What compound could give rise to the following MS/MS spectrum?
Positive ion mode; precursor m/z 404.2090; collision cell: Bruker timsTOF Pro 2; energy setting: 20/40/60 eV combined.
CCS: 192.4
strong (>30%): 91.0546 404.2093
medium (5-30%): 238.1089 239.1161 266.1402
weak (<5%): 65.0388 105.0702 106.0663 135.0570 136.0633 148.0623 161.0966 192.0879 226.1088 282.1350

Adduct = [M+H]+
Neutral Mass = 403.2008
Precursor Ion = C23H26N5O2+
Fragments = 266.1402 C15H16N5+; 238.1089 C13H12N5+; 91.0546 C7H7+
Formula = C23H25N5O2
Smiles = Cc1ccc(C)c(OCC(O)Cn2cnc3c(NCc4ccccc4)ncnc32)c1
Name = 1-[6-(benzylamino)-9H-purin-9-yl]-3-(2,5-dimethylphenoxy)propan-2-ol
